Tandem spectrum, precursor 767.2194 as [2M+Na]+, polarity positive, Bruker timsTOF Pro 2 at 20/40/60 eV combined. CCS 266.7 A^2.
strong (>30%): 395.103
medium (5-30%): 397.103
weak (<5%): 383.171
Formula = C19H20N2O4S
